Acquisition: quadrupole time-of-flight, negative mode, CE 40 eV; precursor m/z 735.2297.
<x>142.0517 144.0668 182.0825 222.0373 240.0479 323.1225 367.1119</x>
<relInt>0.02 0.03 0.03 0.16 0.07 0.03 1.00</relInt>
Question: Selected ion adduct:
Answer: [2M-H]-
Question: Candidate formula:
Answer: C17H18F2N2O5
Question: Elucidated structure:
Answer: O=C(O)CC1CN(C(=O)C2CC(=O)N(c3cc(F)cc(F)c3)C2)CCO1
